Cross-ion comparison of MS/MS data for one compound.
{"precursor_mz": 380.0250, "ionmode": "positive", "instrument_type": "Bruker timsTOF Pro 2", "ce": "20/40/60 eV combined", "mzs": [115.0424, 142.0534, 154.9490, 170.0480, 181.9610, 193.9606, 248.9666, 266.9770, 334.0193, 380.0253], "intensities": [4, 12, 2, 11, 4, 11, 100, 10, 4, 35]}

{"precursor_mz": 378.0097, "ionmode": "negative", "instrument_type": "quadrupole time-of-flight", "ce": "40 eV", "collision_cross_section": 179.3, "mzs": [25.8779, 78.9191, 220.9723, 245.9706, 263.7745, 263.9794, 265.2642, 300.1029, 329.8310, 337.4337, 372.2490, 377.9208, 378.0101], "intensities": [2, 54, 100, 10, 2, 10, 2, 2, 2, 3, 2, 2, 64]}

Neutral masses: 379.0177 from 380.0250 as [M+H]+, 379.0170 from 378.0097 as [M-H]-.
Formula: C15H14BrN3O4
Fragments: from the [M-H]- precursor, 263.9794 C10H7BrN3O-, 220.9723 C9H6BrN2-, 78.9191 Br-
Smiles: O=C(O)C1CN(C(=O)c2cn(-c3ccc(Br)cc3)cn2)CCO1
Name: 4-[1-(4-bromophenyl)-1H-imidazole-4-carbonyl]morpholine-2-carboxylic acid
